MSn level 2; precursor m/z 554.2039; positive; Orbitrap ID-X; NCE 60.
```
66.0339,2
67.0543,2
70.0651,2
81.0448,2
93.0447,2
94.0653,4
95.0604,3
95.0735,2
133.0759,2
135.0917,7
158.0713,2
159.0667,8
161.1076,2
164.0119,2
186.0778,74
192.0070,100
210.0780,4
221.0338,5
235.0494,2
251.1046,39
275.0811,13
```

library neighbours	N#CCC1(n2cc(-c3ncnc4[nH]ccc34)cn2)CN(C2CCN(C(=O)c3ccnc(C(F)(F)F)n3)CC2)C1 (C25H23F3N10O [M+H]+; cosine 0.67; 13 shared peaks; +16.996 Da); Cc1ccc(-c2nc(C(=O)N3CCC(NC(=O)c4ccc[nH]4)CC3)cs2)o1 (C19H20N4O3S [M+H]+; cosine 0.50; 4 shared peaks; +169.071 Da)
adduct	[M+H]+
formula	C26H23F4N9O
fragments	275.0811 C12H11F4N2O+; 192.0070 C7H2F4NO+; 186.0778 C9H8N5+
smiles	C1CN(C(=O)c2ccnc(C(F)(F)F)c2F)CCC1N1CC(CC#N)(n2cc(-c3ncnc4[nH]ccc34)cn2)C1
name	Itacitinib
